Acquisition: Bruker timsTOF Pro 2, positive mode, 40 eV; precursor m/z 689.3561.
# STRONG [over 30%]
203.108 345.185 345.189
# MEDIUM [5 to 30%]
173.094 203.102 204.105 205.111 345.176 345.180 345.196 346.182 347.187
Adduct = [2M+H]+
Neutral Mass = 344.1736
Formula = C19H24N2O4
Fragments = 345.180 C19H25N2O4+; 203.108 C13H15O2+; 173.094 C12H13O+
Name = 1-(1,3-dioxaindan-5-yl)-N-(2-oxopiperidin-3-yl)cyclohexane-1-carboxamide
Smiles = O=C1NCCCC1NC(=O)C1(c2ccc3c(c2)OCO3)CCCCC1
